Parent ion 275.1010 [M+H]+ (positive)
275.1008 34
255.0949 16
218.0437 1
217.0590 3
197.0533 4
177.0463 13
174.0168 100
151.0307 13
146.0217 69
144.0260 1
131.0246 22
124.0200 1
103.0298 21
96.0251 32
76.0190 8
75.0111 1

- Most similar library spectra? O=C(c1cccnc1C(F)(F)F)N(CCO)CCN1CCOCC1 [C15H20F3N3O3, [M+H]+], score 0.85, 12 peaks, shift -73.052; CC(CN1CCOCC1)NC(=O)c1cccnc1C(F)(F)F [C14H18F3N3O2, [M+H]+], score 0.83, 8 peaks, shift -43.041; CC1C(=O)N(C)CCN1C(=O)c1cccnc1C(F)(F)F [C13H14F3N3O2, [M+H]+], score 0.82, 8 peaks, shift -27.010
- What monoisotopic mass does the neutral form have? 274.0929
- Molecular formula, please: C12H13F3N2O2
- What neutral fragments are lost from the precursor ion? FH (hydrogen fluoride) to 255.0949
- SMILES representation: C1CN(C(=O)c2cccnc2C(F)(F)F)C(C)CO1
- What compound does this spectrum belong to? 3-methyl-4-[2-(trifluoromethyl)pyridine-3-carbonyl]morpholine
- Instrument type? Bruker timsTOF Pro 2
- Collision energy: stepped 20/40/60 eV
- CCS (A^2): 151.6
